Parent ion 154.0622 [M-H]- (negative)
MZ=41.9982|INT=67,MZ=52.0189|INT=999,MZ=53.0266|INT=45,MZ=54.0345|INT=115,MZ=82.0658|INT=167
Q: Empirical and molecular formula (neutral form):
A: C6H9N3O2
Q: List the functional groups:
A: carboxylic acid
Q: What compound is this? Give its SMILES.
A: CCn1nnc(C)c1C(=O)O
Q: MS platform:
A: Orbitrap ID-X
Q: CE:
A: 60% (normalized)
